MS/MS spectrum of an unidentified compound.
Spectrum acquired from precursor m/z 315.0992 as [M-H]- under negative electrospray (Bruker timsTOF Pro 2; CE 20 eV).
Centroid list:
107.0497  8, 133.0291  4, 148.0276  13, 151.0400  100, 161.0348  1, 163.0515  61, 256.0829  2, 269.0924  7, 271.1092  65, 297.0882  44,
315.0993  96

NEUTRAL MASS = 316.1059
PRECURSOR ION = C16H15N2O5-
FRAGMENTS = 297.0882 C16H13N2O4-; 271.1092 C15H15N2O3-; 269.0924 C15H13N2O3-; 163.0515 C8H7N2O2-; 151.0400 C8H7O3-; 148.0276 C7H4N2O2-; 133.0291 C8H5O2-; 107.0497 C7H7O-
NEUTRAL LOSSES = H2O (water) to 297.0882; CO2 (carbon dioxide) to 271.1092; CH2O2 (formic acid (or H2O + CO)) to 269.0924
FORMULA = C16H16N2O5
RDBE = 10
GROUPS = carboxylic acid; amide; benzene ring
SMILES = C(=O)(O)C1CC=CCC1C(=O)Nc1ccc2c(c1)oc(=O)n2C
NAME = 6-[(3-methyl-2-oxo-2,3-dihydro-1,3-benzoxazol-6-yl)carbamoyl]cyclohex-3-ene-1-carboxylic acid
